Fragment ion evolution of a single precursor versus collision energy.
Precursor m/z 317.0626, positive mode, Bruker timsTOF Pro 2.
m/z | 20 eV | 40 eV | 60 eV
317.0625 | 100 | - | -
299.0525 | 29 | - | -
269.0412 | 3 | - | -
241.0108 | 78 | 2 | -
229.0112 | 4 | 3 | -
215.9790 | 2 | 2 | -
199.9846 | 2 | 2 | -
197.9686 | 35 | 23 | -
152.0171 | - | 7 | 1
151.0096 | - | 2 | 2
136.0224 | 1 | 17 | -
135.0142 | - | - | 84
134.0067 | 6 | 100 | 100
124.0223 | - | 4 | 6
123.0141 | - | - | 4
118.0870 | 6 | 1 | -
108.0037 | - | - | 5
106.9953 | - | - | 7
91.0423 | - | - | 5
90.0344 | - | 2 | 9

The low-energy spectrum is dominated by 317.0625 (C12H17N2O4S2+), the high-energy spectrum by 134.0067 (C7H4NS+).
- Anyone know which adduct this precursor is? [M+H]+
- From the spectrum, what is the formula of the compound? C12H16N2O4S2
- Propose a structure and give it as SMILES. CN(CC(CO)CO)S(=O)(=O)c1cnc2ccsc2c1
- Molecule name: 2-({N-methylthieno[3,2-b]pyridine-6-sulfonamido}methyl)propane-1,3-diol
